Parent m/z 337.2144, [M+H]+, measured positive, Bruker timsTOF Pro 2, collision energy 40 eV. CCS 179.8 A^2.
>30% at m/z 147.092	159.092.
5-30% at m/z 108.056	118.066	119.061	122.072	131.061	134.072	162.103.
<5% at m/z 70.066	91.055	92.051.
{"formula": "C19H24N6", "smiles": "CCn1c(CNC2CCN(c3ncccn3)CC2)nc2ccccc21"}
